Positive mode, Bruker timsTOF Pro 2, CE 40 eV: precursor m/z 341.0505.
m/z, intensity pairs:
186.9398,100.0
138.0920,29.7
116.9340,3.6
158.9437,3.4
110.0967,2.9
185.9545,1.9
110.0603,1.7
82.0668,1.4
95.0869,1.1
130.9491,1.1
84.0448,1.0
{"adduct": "[M+H]+", "neutral_mass": "340.0423", "formula": "C14H17BrN2O3", "fragments": "186.9398 C6H4BrO2+, 138.0920 C8H12NO+, 116.9340 C3H2Br+", "smiles": "c1(C(=O)NC2CC3CCCCN3C2=O)cc(Br)oc1C"}
